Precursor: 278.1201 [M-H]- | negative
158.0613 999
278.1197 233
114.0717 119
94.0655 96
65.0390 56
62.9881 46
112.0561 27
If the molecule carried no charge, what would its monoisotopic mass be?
279.1282
Possible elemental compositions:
C8H18FN7OS (-1.4 ppm), C12H23Cl2N3 (+1.7 ppm), C11H17N7S (+2.7 ppm), C12H19F2NO4 (-3.0 ppm), C9H19FN5O2P (+4.8 ppm); 9 CHNOPSFCl formulas within 5 ppm
What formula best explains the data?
C12H19F2NO4
Major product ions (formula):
114.0717 C6H9FN-; 94.0655 C6H8N-; 65.0390 C5H5-
Q: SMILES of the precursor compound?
CC(C)(C)OC(=O)N1CCC(C)(C(=O)O)C(F)(F)C1
Instrument:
Orbitrap ID-X
Collision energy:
stepped or merged NCE 20/30/60
